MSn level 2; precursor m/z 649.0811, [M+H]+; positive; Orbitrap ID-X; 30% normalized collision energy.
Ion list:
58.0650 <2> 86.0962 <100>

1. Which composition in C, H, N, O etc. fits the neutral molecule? C31H30Br2N4O2
2. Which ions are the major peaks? 86.0962 C5H12N+
3. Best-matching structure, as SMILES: CCN(CC)CCC(=O)N1N=C(c2c(-c3ccccc3)c3cc(Br)ccc3[nH]c2=O)CC1c1ccc(Br)cc1
